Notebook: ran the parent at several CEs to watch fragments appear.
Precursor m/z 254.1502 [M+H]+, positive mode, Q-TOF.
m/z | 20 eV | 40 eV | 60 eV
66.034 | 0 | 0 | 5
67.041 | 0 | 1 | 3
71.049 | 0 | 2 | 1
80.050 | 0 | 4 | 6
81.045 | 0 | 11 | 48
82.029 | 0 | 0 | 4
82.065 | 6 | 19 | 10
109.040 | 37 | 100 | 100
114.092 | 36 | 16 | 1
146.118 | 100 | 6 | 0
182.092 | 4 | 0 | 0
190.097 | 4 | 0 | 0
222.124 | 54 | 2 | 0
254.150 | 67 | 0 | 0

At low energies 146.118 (C7H16NO2+) dominates the spectrum; 109.040 (C5H5N2O+) does so at high energies.
1. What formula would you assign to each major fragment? 222.124 C11H16N3O2+, 146.118 C7H16NO2+, 114.092 C6H12NO+, 109.040 C5H5N2O+, 82.065 C5H8N+, 81.045 C4H5N2+
2. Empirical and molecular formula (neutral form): C12H19N3O3
3. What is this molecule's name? 4-[(2S,4R)-4-methoxy-2-(methoxymethyl)pyrrolidine-1-carbonyl]-2-methyl-1H-imidazole
4. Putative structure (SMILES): COCC1CC(OC)CN1C(=O)c1c[nH]c(C)n1
